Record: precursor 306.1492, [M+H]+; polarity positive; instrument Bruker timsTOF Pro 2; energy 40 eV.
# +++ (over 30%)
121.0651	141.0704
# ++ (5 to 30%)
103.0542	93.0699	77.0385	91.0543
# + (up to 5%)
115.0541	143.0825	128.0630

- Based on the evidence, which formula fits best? C20H19NO2
- Functional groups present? amide; phenol; benzene ring
- Resolved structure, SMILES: O=C(Cc1cccc2ccccc12)NCCc1ccc(O)cc1
